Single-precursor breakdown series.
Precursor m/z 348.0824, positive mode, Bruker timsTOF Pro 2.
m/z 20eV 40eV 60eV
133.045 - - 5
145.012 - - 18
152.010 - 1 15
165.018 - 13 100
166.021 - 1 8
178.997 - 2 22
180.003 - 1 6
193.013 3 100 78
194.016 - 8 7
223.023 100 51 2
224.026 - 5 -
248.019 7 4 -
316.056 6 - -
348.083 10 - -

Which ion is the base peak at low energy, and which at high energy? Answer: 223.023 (C11H8FO2S+) and 165.018 (C9H6FS+), respectively.
Determine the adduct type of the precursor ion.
[M+H]+
Key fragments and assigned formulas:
223.023 C11H8FO2S+, 193.013 C10H6FOS+, 178.997 C9H4FOS+, 165.018 C9H6FS+
Molecular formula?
C16H14FN3O3S
Propose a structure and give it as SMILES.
COC(=O)c1sc2cccc(F)c2c1CNC(=O)Cn1cccn1
